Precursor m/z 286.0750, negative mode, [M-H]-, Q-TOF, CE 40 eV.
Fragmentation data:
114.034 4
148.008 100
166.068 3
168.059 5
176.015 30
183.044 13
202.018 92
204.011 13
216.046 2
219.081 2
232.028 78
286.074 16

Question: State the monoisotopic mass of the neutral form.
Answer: 287.0825
Question: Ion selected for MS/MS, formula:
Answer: C15H13ClN3O-
Question: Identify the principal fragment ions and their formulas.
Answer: 232.028 C11H7ClN3O-; 204.011 C10H5ClN2O-; 202.018 C10H5ClN3-
Question: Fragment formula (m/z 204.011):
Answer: C10H5ClN2O-
Question: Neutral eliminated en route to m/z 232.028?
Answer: C4H6
Question: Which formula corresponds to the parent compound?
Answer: C15H14ClN3O
Question: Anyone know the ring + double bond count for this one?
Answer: 10
Question: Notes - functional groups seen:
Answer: amide, benzene ring, pyrazole, aryl chloride
Question: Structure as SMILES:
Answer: O=C(c1c[nH]nc1-c1cccc(Cl)c1)N1CC2(CC2)C1
